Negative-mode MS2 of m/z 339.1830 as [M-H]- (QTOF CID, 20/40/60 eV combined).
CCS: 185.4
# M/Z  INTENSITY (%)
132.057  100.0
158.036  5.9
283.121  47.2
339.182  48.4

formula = C19H24N4O2
neutral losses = C4H8 (butene) to 283.121
name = N-(1-tert-butyl-1H-1,3-benzodiazol-2-yl)-3-(3,5-dimethyl-1,2-oxazol-4-yl)propanamide
smiles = Cc1noc(C)c1CCC(=O)Nc1nc2ccccc2n1C(C)(C)C
